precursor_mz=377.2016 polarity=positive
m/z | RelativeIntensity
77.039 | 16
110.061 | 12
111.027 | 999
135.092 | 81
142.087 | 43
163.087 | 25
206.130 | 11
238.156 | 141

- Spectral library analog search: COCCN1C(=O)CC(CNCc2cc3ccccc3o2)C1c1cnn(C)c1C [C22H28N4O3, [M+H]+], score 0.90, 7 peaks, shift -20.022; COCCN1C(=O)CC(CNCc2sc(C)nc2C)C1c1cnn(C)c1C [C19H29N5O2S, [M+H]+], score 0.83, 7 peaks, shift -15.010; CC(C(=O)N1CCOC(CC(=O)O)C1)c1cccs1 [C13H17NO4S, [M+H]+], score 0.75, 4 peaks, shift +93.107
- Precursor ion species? [M+H]+
- Elemental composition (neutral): C19H28N4O2S
- Annotate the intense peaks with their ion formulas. 238.156 C12H20N3O2+; 142.087 C7H12NO2+; 135.092 C8H11N2+; 111.027 C6H7S+
- Determine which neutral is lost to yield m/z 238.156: C7H9NS
- Annotated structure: COCCN1C(=O)CC(CNCc2sccc2C)C1c1cnn(C)c1C
- Instrument: Bruker timsTOF Pro 2
- CE: 40 eV
- Collision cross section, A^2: 190.5
